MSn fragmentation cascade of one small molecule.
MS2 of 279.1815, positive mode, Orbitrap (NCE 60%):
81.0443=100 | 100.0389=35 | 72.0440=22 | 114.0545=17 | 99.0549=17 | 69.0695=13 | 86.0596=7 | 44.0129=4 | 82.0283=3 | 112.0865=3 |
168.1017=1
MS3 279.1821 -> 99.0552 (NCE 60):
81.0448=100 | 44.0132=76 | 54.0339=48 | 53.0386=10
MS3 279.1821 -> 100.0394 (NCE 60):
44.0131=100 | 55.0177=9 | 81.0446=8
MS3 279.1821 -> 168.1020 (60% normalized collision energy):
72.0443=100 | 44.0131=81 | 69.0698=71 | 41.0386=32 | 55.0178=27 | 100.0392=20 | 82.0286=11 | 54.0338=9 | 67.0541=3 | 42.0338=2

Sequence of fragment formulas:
C14H23N4O2+ -(C10H16N2O)-> C4H7N2O+
C14H23N4O2+ -(C10H17N3)-> C4H6NO2+
C14H23N4O2+ -(C5H9N3)-> C9H14NO2+
Q: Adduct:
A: [M+H]+
Q: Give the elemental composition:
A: C14H22N4O2
Q: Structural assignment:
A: C(=O)(CCC(=O)N(C)Cc1ccn[nH]1)NC1CCCC1
